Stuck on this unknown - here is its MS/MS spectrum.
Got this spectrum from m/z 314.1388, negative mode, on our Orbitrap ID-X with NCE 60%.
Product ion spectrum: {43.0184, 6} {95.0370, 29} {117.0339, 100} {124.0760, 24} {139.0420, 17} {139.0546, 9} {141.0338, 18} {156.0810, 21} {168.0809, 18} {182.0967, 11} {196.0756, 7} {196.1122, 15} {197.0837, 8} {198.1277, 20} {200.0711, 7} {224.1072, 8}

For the [M-H]- case the neutral comes to 314.1388 + 1.0073 = 315.1461 Da.
The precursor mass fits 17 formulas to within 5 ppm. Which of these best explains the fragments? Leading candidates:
C12H22N5O3P +0.2 ppm, 84%
C11H18FN7O3 +1.8 ppm, 92%
C18H21NO4 -3.1 ppm, 100%
Selected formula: C18H21NO4 (error -3.1 ppm, RDBE 9).
How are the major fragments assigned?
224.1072 C15H14NO-, loss of C3H6O3
198.1277 C14H16N-, loss of C4H4O4
196.1122 C14H14N-, loss of C4H6O4
196.0756 C13H10NO-, loss of C5H10O3
182.0967 C13H12N-, loss of C5H8O4
168.0809 C12H10N-, loss of C6H10O4
156.0810 C11H10N-, loss of C7H10O4
The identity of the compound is CCCn1c(C)c(C(=O)OCC)c(O)c(-c2ccccc2)c1=O, formula C18H21NO4.
